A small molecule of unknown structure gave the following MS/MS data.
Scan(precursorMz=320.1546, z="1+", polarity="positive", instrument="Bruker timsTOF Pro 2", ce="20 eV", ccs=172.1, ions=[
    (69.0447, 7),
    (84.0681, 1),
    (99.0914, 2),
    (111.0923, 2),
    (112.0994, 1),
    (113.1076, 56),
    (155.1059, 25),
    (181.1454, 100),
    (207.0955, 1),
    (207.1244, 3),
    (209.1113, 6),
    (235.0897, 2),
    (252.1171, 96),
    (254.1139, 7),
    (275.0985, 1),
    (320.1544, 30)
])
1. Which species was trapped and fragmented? [M+H]+
2. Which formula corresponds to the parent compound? C15H21N5OS
3. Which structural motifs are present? tertiary amine; urea; piperazine; thiophene; imidazole
4. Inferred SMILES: C(NC(=O)N1CCN(CC)C(c2ncc[nH]2)C1)c1ccsc1
